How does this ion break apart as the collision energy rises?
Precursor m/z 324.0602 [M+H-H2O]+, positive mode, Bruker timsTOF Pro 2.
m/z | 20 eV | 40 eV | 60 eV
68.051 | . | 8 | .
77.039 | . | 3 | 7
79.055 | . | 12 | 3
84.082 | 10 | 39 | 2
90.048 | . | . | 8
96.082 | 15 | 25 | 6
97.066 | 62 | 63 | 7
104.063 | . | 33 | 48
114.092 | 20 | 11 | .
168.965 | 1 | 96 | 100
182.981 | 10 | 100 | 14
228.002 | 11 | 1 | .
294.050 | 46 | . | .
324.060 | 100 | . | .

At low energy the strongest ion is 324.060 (C15H19BrNO2+), but at high energy 168.965 (C7H6Br+) outgrows it.
fragments: 294.050 C14H17BrNO+, 228.002 C9H11BrNO+, 182.981 C8H8Br+, 168.965 C7H6Br+, 114.092 C6H12NO+, 104.063 C8H8+, 97.066 C6H9O+, 96.082 C6H10N+
formula: C15H20BrNO3
smiles: O=C(CCc1ccc(Br)cc1)NCC1(O)CCOCC1
